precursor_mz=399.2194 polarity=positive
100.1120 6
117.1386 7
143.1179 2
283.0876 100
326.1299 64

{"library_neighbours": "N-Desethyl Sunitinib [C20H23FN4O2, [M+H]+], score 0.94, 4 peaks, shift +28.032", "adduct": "[M+H]+", "candidate_formulas": "C22H27FN4O2 (+0.8 ppm), C19H36F2O2S2 (-0.9 ppm), C25H34S2 (+4.8 ppm); 36 CHNOPSFCl formulas within 5 ppm", "formula": "C22H27FN4O2", "fragments": "326.1299 C18H17FN3O2+; 283.0876 C16H12FN2O2+; 117.1386 C6H17N2+; 100.1120 C6H14N+", "class": "Indolines", "smiles": "CCN(CC)CCNC(=O)c1c(C)[nH]c(C=C2C(=O)Nc3ccc(F)cc32)c1C", "name": "Sunitinib", "instrument": "Orbitrap ID-X", "collision_energy": "30% (normalized)"}
